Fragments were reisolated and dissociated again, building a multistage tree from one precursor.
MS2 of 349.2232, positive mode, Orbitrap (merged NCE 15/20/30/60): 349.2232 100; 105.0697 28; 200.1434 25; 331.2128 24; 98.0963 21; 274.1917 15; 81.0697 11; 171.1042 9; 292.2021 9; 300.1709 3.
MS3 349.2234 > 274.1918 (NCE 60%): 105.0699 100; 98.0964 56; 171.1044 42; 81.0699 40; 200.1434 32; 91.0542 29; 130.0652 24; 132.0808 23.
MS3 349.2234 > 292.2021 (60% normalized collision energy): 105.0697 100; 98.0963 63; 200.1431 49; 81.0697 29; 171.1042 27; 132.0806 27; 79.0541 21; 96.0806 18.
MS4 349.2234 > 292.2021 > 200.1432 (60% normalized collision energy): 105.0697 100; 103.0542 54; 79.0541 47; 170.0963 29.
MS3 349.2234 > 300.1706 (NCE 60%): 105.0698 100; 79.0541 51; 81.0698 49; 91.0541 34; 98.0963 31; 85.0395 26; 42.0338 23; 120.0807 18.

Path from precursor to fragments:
C18H29N4O3+ -(C2H5NO2)-> C16H24N3O+
C18H29N4O3+ -(C2H3NO)-> C16H26N3O2+ -(C2H8N2O2)-> C14H18N+
C18H29N4O3+ -(CH7NO)-> C17H22N3O2+
- How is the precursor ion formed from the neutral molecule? [M+H]+
- Anyone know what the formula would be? C18H28N4O3
- Proposed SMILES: CNC(=O)NCC(=O)NCC1CCN(CC(O)c2ccccc2)CC1
